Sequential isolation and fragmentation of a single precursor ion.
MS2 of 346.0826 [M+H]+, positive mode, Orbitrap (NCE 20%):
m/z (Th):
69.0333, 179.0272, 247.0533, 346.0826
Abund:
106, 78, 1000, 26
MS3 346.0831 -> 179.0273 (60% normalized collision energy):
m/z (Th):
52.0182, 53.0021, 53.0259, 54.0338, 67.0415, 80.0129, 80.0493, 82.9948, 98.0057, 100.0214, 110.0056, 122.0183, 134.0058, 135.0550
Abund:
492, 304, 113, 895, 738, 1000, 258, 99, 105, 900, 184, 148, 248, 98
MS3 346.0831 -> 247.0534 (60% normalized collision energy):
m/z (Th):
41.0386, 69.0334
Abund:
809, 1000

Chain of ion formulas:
C14H15F3N3O2S+ -(C6H8F3NO)-> C8H7N2OS+
C14H15F3N3O2S+ -(C2H4F3N)-> C12H11N2O2S+
Empirical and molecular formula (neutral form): C14H14F3N3O2S
SMILES: c1(-c2ccc(=O)n(CC(C)C(=O)NCC(F)(F)F)n2)cccs1
